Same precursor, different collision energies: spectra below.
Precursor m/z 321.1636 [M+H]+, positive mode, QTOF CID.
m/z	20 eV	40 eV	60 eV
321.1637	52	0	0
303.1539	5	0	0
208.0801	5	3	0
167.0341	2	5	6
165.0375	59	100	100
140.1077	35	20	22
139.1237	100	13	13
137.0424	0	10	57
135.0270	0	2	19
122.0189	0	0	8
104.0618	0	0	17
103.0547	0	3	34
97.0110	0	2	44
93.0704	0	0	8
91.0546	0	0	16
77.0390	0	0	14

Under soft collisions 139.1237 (C8H15N2+) leads; under hard collisions 165.0375 (C9H9OS+) leads.
- List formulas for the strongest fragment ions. 165.0375 C9H9OS+, 140.1077 C8H14NO+, 139.1237 C8H15N2+, 137.0424 C8H9S+, 135.0270 C8H7S+, 97.0110 C5H5S+, 77.0390 C6H5+
- Formula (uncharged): C17H24N2O2S
- Tentative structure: O=C(NCCN1CCCCCC1=O)c1csc2c1CCCC2
- What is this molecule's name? N-[2-(2-oxoazepan-1-yl)ethyl]-4,5,6,7-tetrahydro-1-benzothiophene-3-carboxamide
